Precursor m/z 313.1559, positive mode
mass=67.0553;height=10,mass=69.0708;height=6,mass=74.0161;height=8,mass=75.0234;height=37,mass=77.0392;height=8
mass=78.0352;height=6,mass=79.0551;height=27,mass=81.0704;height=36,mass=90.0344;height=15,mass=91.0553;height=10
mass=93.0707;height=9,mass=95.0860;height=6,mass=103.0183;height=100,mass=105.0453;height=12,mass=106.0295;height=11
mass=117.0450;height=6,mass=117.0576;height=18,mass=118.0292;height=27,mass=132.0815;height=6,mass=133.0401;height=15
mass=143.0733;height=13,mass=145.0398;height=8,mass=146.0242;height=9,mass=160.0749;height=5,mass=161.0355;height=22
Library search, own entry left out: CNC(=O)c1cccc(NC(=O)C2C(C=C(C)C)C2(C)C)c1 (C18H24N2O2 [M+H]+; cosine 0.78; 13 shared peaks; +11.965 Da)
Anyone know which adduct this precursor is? [M+H]+
Calculate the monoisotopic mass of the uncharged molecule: 312.1474
What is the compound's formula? C18H20N2O3
Interpreted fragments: 118.0292 C7H4NO+; 103.0183 C7H3O+; 81.0704 C6H9+; 79.0551 C6H7+; 75.0234 C6H3+
Proposed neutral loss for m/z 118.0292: C11H17NO2
Enter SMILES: CC(C)=CC1C(C(=O)Nc2ccc3c(c2)C(=O)NC3=O)C1(C)C
Instrument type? Bruker timsTOF Pro 2
Energy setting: 60 eV
Collision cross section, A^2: 179.1
